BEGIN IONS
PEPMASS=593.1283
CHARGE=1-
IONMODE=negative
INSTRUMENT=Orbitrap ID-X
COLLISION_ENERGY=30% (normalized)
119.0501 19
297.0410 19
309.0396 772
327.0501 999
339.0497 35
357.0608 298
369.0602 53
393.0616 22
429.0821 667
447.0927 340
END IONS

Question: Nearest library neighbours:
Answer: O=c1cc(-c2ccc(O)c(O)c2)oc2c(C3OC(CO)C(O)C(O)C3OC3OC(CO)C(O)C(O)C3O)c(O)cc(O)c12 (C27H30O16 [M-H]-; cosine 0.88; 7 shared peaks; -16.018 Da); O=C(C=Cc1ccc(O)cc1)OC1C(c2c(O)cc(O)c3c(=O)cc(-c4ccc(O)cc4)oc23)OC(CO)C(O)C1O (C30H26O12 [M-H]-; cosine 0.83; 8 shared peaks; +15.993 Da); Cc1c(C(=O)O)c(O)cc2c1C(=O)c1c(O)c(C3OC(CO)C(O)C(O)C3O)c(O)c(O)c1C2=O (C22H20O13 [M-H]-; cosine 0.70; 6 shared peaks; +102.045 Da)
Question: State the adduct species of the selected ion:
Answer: [M-H]-
Question: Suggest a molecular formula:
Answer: C30H26O13
Question: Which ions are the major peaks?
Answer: 447.0927 C21H19O11-, 429.0821 C21H17O10-, 369.0602 C19H13O8-, 357.0608 C18H13O8-, 339.0497 C18H11O7-, 327.0501 C17H11O7-, 309.0396 C17H9O6-
Question: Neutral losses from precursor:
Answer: C9H6O2 (a coumaroyl unit) to 447.0927
Question: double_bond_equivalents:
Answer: 18
Question: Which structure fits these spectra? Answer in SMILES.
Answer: O=C(C=Cc1ccc(O)cc1)OC1C(c2c(O)cc(O)c3c(=O)cc(-c4ccc(O)c(O)c4)oc23)OC(CO)C(O)C1O
Question: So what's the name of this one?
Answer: Orientin-2''-O-p-trans-coumarate
Question: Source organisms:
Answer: Trigonella foenum-graecum
